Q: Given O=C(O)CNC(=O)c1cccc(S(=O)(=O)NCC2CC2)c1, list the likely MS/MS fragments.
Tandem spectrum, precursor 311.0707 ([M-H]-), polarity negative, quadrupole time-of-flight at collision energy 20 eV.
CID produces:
ProductMz intensity annotation
134.029 10 C4H8NO2S-
203.119 3
210.060 9 C10H12NO2S-
265.066 11 C12H13N2O3S-
267.081 100 C12H15N2O3S-
311.071 35 C13H15N2O5S-
CCS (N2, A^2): 169.2
